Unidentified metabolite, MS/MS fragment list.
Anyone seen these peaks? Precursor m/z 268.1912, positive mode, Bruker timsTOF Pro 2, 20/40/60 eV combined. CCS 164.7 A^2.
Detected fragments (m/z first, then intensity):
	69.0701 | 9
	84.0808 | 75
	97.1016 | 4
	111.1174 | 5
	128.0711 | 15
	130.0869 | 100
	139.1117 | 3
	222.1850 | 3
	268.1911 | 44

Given [M+H-H2O]+, one obtains M = 268.1912 + 17.0033 = 285.1945 Da.
There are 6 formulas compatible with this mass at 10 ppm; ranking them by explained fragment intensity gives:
C15H27NO4 +1.7 ppm, 100%
C8H24FN7O3 +7.1 ppm, 93%
C13H24FN5O -7.0 ppm, 46%
On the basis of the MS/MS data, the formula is C15H27NO4 (+1.7 ppm; 3 rings and double bonds).
Interpreting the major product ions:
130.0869 C6H12NO2+, loss of C9H14O
128.0711 C6H10NO2+, loss of C9H16O
111.1174 C8H15+, loss of C7H11NO3
84.0808 C5H10N+, loss of C10H16O3; tetrahydropyridinium (piperidine type)
69.0701 C5H9+, loss of C10H17NO3
Portions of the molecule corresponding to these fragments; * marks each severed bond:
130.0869 *N1CCCCC1C(=O)O
128.0711 *N1CCCCC1C(=O)O
111.1174 *CC(*)(CCC)CCC
84.0808 *C1CCCCN1*
The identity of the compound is CCCC(O)(CCC)CC(=O)N1CCCCC1C(=O)O, formula C15H27NO4.
